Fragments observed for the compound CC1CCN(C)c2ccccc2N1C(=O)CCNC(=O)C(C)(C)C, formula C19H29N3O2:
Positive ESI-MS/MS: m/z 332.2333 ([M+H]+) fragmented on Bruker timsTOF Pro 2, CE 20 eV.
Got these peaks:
Tall: [156.103 [C8H14NO2+], 177.139 [C11H17N2+], 332.234 [C19H30N3O2+]]
Medium: [231.150 [C14H19N2O+]]
Short: [114.092 [C6H12NO+], 140.108 [C8H14NO+]]
